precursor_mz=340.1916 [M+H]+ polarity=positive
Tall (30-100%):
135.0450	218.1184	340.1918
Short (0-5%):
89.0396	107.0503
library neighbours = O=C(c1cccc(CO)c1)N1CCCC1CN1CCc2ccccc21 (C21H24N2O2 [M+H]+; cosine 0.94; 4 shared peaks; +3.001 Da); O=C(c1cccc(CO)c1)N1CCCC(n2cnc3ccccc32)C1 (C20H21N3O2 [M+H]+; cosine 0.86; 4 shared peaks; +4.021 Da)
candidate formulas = C21H25NO3 (+2.6 ppm), C16H25F4NO2 (+6.4 ppm), C16H34ClNS2 (+6.5 ppm), C14H30FN3OS2 (+8.5 ppm); 31 CHNOPSFCl formulas within 10 ppm
formula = C21H25NO3
fragments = 218.1184 C13H16NO2+, 135.0450 C8H7O2+
smiles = c1ccc(C)c(OC2CCN(C(=O)c3cccc(CO)c3)CC2)c1C
instrument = Bruker timsTOF Pro 2
collision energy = 20 eV
ccs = 189.1
